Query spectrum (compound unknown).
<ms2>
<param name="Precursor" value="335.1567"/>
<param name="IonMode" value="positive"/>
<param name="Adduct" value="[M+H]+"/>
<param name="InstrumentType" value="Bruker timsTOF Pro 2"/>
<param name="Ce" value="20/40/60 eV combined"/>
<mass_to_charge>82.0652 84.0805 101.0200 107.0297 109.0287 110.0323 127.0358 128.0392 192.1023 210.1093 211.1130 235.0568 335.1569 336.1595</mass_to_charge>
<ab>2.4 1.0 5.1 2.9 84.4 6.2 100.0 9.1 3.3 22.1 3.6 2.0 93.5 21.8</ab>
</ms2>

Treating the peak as [M+H]+ leaves a neutral of 335.1567 - 1.0073 = 334.1494 Da.
50 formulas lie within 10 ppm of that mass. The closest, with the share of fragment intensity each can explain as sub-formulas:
C18H20F2N2O2 +0.4 ppm, 89%
C15H21F3N2O3 -3.0 ppm, 88%
C16H25F2O3P -4.5 ppm, 78%
C17H25ClF2O2 -5.1 ppm, 77%
Since C18H20F2N2O2 explains more fragment intensity than any rival, it was chosen (+0.4 ppm, RDBE 9).
Product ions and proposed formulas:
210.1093 C12H14F2N+, loss of C6H7NO2
192.1023 C11H14NO2+, loss of C7H7F2N
127.0358 C7H5F2+, loss of C11H16N2O2
109.0287 C6H5O2+, loss of C12H16F2N2
Possible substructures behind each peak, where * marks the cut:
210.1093 *C1CCN(Cc2ccc(F)c(F)c2)CC1
192.1023 *CCC(CC*)NC(=O)c1ccoc1C
127.0358 *Cc1ccc(F)c(F)c1
109.0287 *C(=O)c1ccoc1C
Best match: Cc1occc1C(=O)NC1CCN(Cc2ccc(F)c(F)c2)CC1 [C18H20F2N2O2]
